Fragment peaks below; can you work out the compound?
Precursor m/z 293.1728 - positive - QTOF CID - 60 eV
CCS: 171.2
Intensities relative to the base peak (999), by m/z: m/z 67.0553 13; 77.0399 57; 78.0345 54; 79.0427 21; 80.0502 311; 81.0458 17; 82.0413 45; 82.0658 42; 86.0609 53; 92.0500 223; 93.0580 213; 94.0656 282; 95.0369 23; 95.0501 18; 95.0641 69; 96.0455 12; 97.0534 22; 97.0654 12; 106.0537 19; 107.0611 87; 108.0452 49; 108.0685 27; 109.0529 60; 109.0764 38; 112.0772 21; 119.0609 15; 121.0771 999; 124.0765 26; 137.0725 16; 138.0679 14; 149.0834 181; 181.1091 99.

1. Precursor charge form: [M+H]+
2. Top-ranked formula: C13H20N6O2
3. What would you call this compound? 5-{[(3S,4S)-3-methoxy-4-(1H-1,2,3-triazol-4-yl)pyrrolidin-1-yl]methyl}-3-(propan-2-yl)-1,2,4-oxadiazole
4. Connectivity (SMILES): COC1CN(Cc2nc(C(C)C)no2)CC1c1c[nH]nn1
